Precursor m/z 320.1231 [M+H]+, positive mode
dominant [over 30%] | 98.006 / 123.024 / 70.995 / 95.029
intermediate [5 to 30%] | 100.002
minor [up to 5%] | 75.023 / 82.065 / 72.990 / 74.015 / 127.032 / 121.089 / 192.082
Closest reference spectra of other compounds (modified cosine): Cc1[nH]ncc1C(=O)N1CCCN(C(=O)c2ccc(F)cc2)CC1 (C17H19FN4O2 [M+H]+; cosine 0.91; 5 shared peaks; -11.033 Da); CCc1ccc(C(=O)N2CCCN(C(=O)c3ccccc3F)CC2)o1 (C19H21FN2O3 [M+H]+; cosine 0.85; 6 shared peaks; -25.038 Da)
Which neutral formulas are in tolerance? C10H17F4N3O4 (+1.0 ppm), C16H18FN3OS (+1.1 ppm), C12H21ClF3NO3 (-1.2 ppm), C13H19F2N3O2S (-2.4 ppm), C10H20F3N3O3S (-6.0 ppm); 48 CHNOPSFCl formulas within 10 ppm
Which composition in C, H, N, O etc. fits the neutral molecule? C16H18FN3OS
IHD? 9
Annotated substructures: amide; tertiary amine; benzene ring; piperidine; thiazole; aryl fluoride
Identify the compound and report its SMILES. O=C(NC1CCN(Cc2cscn2)CC1)c1ccc(F)cc1
MS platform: Bruker timsTOF Pro 2
Collision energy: 60 eV
Collision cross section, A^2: 173.4
